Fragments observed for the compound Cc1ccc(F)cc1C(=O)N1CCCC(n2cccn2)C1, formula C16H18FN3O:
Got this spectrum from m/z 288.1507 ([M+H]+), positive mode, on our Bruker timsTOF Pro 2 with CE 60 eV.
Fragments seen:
large: 109.045 [C7H6F+]
medium: 83.030 / 137.040 [C8H6FO+]
small: 89.039
